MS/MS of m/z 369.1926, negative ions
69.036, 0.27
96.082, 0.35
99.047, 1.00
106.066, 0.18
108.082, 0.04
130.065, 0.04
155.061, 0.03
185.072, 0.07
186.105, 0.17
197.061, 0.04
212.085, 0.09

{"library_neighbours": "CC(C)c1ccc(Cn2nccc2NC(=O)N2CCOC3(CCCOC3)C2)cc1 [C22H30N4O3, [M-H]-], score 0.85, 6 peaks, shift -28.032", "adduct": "[M-H]-", "candidate_formulas": "C16H31FO8 (-1.1 ppm), C20H26N4O3 (-1.7 ppm), C20H29ClF2N2 (+3.1 ppm), C17H29F3O5 (+8.6 ppm), C13H28F2N6O2S (+9.8 ppm); 57 CHNOPSFCl formulas within 10 ppm", "formula": "C20H26N4O3", "groups": "urea, benzene ring, morpholine, pyrazole", "smiles": "n1c(C)cc(NC(=O)N2CCOC3(CCCOC3)C2)n1-c1ccc(C)cc1", "instrument": "Bruker timsTOF Pro 2", "collision_energy": "60 eV", "ccs": "193.8"}
